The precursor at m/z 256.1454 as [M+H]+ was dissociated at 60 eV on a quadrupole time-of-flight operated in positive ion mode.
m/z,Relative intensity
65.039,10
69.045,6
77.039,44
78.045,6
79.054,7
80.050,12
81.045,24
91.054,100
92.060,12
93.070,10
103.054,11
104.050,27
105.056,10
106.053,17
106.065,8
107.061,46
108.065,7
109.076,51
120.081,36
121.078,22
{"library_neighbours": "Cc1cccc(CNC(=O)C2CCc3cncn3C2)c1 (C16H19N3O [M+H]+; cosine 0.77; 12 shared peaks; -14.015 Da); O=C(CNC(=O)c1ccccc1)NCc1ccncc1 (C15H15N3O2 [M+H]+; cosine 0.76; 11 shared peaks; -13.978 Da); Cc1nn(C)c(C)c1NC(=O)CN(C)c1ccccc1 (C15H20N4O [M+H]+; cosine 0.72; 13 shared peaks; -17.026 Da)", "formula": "C15H17N3O", "fragments": "109.076 C6H9N2+, 107.061 C6H7N2+, 91.054 C7H7+", "diagnostic_ions": "77.039 = phenyl", "rdbe": "9", "smiles": "Cc1ccccc1NC(=O)Cn1ccnc1C1CC1", "name": "2-(2-cyclopropyl-1H-imidazol-1-yl)-N-(2-methylphenyl)acetamide"}
